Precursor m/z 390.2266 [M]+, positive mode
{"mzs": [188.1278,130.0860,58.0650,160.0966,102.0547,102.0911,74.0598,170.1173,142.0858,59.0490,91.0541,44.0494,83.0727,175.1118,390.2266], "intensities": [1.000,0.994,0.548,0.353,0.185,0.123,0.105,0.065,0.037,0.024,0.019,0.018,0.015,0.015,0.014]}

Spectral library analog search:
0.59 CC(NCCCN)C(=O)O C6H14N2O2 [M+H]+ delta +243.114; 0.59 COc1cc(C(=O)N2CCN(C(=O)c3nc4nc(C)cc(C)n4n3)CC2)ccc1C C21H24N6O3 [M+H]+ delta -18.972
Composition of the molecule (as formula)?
C22H32NO5+
Which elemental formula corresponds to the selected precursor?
C22H32NO5+
Structure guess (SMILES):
CCOC(=O)C[N+]1(C)CCC(OC(=O)C(O)(c2ccccc2)C2CCCC2)C1
Compound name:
Sofpironium
Instrument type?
Orbitrap ID-X
Energy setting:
NCE 45
